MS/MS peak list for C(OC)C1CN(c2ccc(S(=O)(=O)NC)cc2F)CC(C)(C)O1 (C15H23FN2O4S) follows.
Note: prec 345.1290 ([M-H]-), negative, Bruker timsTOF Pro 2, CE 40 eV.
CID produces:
93.9970; 20
149.0502; 11
151.0675; 62
191.0992; 57
192.0707; 21
252.1402; 19
281.1674; 55
345.1309; 100
CCS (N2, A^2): 190.6
